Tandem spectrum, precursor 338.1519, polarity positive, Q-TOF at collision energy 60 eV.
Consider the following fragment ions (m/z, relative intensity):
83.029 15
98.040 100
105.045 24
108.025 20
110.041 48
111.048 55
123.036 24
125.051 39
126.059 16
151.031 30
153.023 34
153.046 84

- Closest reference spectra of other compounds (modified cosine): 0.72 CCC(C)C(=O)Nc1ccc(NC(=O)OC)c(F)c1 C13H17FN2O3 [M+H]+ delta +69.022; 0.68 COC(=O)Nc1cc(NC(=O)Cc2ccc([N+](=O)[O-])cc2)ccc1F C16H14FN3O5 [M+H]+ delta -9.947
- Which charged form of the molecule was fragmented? [M+H]+
- Candidate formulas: C16H20FN3O4 (+2.5 ppm), C11H21ClFN7O2 (+5.0 ppm), C12H22F2N5O2P (-9.8 ppm); 50 CHNOPSFCl formulas within 10 ppm
- What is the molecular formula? C16H20FN3O4
- Major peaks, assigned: 153.046 C7H6FN2O+, 153.023 C7H4FNO2+, 125.051 C6H6FN2+, 111.048 C6H6FN+, 110.041 C6H5FN+
- Please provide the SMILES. COC(=O)Nc1cc(NC(=O)C(=O)NCC2CCCC2)ccc1F
